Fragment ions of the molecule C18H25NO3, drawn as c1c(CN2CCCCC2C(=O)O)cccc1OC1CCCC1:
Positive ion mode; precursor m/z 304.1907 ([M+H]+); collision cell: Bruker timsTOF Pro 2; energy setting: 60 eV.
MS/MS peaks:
moz <- c(77.039, 79.054, 107.049)
int <- c(68, 21, 100)
annotation <- c("C6H5+", "C6H7+", "C7H7O+")
Ion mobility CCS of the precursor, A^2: 179.2
